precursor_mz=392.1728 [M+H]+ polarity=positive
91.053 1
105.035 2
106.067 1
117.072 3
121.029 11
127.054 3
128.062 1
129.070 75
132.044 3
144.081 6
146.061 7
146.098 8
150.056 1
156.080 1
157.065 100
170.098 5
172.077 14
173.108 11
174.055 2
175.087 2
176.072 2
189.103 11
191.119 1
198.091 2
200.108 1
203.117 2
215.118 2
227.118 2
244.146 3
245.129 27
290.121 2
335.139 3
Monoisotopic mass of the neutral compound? 391.1644
Which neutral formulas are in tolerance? C21H21N5O3 (+2.8 ppm), C11H19F6N9 (-3.2 ppm), C12H31FN5O2PS2 (+3.7 ppm); 98 CHNOPSFCl formulas within 10 ppm
Give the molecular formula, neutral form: C21H21N5O3
Structure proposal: NC(=O)Cc1cccc2c1CCN(C(=O)CCn1nnc3ccccc3c1=O)C2
MS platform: Bruker timsTOF Pro 2
Energy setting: 40 eV
Collision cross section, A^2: 195.0
